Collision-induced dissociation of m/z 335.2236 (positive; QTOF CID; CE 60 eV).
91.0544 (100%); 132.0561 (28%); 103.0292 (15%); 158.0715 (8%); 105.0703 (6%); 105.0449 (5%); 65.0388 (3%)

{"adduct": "[M+H]+", "candidate_formulas": "C21H26N4 (+1.7 ppm), C11H24F2N10 (+2.9 ppm), C18H32F2OS (+6.4 ppm); 21 CHNOPSFCl formulas within 10 ppm", "formula": "C21H26N4", "precursor_ion": "C21H27N4+", "groups": "secondary amine; nitrile; benzene ring; pyridine; piperidine", "name": "6-{4-[(3-phenylbutan-2-yl)amino]piperidin-1-yl}pyridine-3-carbonitrile", "smiles": "CC(NC1CCN(c2ccc(C#N)cn2)CC1)C(C)c1ccccc1"}
